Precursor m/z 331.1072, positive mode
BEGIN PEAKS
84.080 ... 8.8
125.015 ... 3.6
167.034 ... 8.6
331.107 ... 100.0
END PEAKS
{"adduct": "[M+H]+", "neutral_mass": "330.0996", "formula": "C15H15ClN6O", "fragments": "125.015 C7H6Cl+; 84.080 C5H10N+", "smiles": "Clc1cccc(Nc2nc3nonc3nc2N2CCCCC2)c1", "instrument": "Orbitrap ID-X", "collision_energy": "NCE 20"}
